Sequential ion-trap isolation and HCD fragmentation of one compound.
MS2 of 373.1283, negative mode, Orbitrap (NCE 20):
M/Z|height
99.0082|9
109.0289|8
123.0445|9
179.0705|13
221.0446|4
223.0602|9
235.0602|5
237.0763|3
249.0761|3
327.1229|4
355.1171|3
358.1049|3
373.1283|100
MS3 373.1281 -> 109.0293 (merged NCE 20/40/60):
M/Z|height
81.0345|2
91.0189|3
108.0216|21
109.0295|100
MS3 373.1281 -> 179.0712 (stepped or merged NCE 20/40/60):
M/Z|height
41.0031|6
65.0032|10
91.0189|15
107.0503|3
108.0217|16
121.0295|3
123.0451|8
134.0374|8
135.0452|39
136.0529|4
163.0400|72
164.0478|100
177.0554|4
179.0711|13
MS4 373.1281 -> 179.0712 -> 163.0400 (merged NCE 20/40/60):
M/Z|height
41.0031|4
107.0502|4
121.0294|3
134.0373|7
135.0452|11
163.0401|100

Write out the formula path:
C20H21O7- -(C14H16O5)-> C6H5O2-
C20H21O7- -(C10H10O4)-> C10H11O3- -(CH4)-> C9H7O3-
{"adduct": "[M-H]-", "formula": "C20H22O7", "smiles": "COc1cc(CC2COC(=O)C2(O)Cc2ccc(O)c(OC)c2)ccc1O", "reported_from": "Wikstroemia indica, Trachelospermum axillare, Bupleurum salicifolium and 15 more"}
